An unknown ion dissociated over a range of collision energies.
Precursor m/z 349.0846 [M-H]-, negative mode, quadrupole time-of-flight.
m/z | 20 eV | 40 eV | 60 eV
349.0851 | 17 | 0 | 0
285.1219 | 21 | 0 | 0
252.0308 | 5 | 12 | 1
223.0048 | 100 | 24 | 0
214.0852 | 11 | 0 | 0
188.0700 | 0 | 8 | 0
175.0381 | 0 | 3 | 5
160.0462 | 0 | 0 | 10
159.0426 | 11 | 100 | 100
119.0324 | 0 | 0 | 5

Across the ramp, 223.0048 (C8H6F3O2S-) is the base peak at the low end and 159.0426 (C8H6F3-) at the high end.
Fragments	252.0308 C9H9F3NO2S-, 223.0048 C8H6F3O2S-, 159.0426 C8H6F3-
Formula	C14H17F3N2O3S
Smiles	Cc1ccc(S(=O)(=O)N(C)CC(=O)NC2CC2)cc1C(F)(F)F
